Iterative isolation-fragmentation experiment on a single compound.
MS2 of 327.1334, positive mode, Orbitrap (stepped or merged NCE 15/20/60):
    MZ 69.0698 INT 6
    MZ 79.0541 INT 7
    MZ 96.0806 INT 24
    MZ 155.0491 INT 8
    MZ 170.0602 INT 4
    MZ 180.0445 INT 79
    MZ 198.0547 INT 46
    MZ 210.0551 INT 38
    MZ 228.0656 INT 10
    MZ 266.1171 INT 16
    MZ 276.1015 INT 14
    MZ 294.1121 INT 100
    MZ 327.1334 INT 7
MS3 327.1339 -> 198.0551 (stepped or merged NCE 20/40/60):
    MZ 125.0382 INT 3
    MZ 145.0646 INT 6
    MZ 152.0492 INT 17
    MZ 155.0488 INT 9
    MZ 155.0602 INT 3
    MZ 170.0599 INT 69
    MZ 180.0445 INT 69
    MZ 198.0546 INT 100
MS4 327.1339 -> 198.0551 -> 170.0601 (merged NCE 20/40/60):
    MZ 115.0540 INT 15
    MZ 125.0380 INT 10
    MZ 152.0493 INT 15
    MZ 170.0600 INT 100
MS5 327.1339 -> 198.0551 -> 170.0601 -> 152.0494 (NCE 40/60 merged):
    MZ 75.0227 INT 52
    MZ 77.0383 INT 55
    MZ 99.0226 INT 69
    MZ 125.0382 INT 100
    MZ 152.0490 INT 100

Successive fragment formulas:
C18H19N2O4+ -(C6H11NO2)-> C12H8NO2+ -(CO)-> C11H8NO+ -(H2O)-> C11H6N+
adduct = [M+H]+
formula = C18H18N2O4
class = Isoquinolones and derivatives
smiles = O=C(CCCCCN1C(=O)c2cccc3cccc(c23)C1=O)NO
name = scriptaid
